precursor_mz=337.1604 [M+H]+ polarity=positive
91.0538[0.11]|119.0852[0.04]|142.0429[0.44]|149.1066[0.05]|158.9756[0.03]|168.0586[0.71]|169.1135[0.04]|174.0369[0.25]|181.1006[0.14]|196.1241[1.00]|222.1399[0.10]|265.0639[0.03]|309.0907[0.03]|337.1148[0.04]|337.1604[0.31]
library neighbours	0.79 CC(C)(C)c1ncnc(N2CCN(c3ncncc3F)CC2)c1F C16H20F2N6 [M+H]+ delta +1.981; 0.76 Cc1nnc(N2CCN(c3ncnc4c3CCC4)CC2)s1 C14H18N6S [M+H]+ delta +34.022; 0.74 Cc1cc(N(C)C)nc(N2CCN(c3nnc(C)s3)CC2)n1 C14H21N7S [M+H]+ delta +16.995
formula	C15H21FN6S
fragments	222.1399 C12H17FN3+; 196.1241 C10H15FN3+; 168.0586 C7H10N3S+; 142.0429 C5H8N3S+
smiles	Cc1nnc(N2CCN(c3ncnc(C(C)(C)C)c3F)CC2)s1
instrument	Orbitrap ID-X
collision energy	NCE 45%
